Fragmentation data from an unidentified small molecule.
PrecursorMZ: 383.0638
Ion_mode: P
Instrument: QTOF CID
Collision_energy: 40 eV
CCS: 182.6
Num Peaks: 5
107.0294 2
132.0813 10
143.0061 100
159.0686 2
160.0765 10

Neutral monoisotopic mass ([M+H]+): 383.0638 - 1.0073 = 382.0565 Da
Accurate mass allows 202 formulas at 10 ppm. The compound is C17H16ClFN2O3S (+2.9 ppm, 10 rings plus double bonds).
Fragment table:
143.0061 C7H5ClF+, loss of C10H12N2O3S
132.0813 C9H10N+, loss of C8H7ClFNO3S
These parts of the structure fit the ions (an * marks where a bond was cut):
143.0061 *Cc1cc(Cl)ccc1F
Verdict: 1-(5-chloro-2-fluorophenyl)-N-[2-(2-oxo-2,3-dihydro-1H-indol-1-yl)ethyl]methanesulfonamide, formula C17H16ClFN2O3S, SMILES S(=O)(=O)(Cc1cc(Cl)ccc1F)NCCN1C(=O)Cc2ccccc21.
